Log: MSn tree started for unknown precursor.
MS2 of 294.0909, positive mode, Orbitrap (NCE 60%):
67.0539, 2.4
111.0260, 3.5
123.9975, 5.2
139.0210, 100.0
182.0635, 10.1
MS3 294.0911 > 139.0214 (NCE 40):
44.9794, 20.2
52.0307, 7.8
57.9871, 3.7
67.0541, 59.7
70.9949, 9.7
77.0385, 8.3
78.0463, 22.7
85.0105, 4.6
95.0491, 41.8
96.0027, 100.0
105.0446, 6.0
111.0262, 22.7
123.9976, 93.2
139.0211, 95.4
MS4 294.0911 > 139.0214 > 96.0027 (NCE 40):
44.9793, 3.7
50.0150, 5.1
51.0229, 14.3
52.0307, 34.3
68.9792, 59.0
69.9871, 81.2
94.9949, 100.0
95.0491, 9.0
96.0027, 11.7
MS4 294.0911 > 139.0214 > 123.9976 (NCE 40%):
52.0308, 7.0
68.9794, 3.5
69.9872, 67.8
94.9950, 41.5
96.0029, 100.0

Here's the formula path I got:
C13H16N3O3S+ -(C6H9N3O2)-> C7H7OS+ -(C2H3O)-> C5H4S+
C13H16N3O3S+ -(C6H9N3O2)-> C7H7OS+ -(CH3)-> C6H4OS+
What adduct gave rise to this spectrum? [M+H]+
Elemental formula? C13H15N3O3S
Please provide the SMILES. CCc1ccc(C(=O)NCCn2cnc(C(=O)O)c2)s1
